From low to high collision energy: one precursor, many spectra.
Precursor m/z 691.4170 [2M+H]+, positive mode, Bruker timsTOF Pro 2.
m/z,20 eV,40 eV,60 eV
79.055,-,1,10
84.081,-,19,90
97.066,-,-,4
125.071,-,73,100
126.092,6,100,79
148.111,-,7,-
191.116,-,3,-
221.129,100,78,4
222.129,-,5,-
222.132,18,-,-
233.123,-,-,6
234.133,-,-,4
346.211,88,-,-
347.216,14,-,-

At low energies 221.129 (C12H17N2O2+) dominates the spectrum; 125.071 (C6H9N2O+) does so at high energies.
1. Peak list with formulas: 346.211 C19H28N3O3+, 221.129 C12H17N2O2+, 126.092 C7H12NO+, 125.071 C6H9N2O+, 84.081 C5H10N+
2. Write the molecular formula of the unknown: C19H27N3O3
3. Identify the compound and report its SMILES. C(=O)(NC1C=CC(CO)C1)c1ccc(C2CCCCN2C(C)=O)n1C
